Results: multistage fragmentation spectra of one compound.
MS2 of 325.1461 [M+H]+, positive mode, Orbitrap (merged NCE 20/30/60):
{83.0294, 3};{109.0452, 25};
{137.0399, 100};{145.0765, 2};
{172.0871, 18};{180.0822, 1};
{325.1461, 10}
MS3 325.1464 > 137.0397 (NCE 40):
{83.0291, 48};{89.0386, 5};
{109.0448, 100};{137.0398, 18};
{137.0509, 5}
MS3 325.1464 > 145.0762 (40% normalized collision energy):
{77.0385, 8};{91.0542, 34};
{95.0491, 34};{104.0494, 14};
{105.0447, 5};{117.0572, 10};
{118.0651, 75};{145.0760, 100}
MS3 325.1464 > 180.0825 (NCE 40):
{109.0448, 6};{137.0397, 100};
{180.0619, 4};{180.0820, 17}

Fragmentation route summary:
C18H18FN4O+ -(C10H12N4)-> C8H6FO+
C18H18FN4O+ -(C8H7N3)-> C10H11FNO+
{"formula": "C18H17FN4O", "smiles": "Cc1cccc(C(=O)NCCc2cnn(-c3ccccc3)n2)c1F"}
